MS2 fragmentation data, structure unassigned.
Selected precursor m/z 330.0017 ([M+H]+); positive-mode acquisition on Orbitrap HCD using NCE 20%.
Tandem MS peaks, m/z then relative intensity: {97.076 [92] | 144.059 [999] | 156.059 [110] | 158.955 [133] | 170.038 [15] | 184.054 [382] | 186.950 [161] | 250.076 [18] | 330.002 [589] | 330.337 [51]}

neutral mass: 328.9946
precursor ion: C10H13BrN5OS+
formula: C10H12BrN5OS
rdbe: 7
smiles: CC(C)c1nnc(NC(=O)Cn2cc(Br)cn2)s1
